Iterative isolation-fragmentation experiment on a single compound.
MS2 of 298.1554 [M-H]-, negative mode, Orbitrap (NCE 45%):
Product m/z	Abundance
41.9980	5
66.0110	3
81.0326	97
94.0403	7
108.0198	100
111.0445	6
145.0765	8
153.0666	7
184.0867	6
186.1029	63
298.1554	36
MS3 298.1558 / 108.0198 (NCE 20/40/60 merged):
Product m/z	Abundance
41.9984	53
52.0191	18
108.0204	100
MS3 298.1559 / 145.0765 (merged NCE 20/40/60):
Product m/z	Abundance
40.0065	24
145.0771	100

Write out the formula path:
C17H20N3O2-, minus C13H18O gives C4H2N3O-
1. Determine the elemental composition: C17H21N3O2
2. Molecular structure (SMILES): O=C(Nc1ccnn1Cc1cccc(C)c1)C1CCOCC1
